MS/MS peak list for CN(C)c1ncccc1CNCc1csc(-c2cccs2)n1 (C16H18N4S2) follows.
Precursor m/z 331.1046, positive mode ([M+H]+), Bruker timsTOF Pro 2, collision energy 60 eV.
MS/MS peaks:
abundant (above 30% of base peak): 92.050 | less abundant (5-30%): 65.039, 94.066, 135.092 | low abundance (below 5%): 108.081, 117.058, 118.066, 119.061, 120.068
Ion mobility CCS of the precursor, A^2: 171.1
